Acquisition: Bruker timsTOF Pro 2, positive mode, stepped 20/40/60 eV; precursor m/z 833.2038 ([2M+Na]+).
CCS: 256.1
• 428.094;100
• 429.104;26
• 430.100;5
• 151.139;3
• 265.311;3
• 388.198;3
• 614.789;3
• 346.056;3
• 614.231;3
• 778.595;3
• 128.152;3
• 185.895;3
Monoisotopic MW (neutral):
405.1067
Write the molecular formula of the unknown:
C17H19ClF3N3O3
